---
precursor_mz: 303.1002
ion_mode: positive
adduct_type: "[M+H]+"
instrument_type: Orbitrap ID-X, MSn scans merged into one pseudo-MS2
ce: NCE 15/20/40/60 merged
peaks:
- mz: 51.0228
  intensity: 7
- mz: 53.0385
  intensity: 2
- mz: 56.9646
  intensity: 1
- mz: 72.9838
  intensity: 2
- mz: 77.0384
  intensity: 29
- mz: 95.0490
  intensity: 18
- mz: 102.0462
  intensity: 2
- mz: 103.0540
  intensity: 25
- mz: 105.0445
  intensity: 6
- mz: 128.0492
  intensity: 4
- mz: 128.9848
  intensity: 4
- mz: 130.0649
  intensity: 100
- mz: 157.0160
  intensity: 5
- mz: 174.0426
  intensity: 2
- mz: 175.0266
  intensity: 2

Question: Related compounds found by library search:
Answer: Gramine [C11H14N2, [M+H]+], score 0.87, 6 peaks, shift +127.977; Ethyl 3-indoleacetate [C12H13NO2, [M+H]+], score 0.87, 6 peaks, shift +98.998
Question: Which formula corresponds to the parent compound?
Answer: C15H15ClN4O
Question: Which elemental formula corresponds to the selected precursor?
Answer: C15H16ClN4O+
Question: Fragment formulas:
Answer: 130.0649 C9H8N+; 105.0445 C6H5N2+; 77.0384 C6H5+
Question: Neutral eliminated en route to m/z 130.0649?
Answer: C6H8ClN3O
Question: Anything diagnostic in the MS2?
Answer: 77.0384 = phenyl
Question: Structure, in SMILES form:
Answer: CCn1cc(Cl)c(C(=O)NCc2cc3ccccc3[nH]2)n1
